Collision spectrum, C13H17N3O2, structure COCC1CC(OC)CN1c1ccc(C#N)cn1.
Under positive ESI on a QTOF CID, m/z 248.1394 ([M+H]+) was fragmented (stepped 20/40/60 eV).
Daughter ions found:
76.018 6 C5H2N+
80.050 3 C5H6N+
97.065 3 C6H9O+
103.029 33 C6H3N2+
105.045 3 C6H5N2+
132.056 10 C7H6N3+
142.053 7 C9H6N2+
144.056 57 C8H6N3+
156.056 5 C9H6N3+
160.051 3 C8H6N3O+
169.064 5
184.087 35 C11H10N3+
216.114 100 C12H14N3O+
248.140 24 C13H18N3O2+
